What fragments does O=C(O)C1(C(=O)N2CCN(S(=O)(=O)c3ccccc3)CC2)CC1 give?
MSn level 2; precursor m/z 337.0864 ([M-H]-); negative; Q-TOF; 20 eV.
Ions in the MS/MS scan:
110.062 21
182.027 6
293.098 100
337.088 5
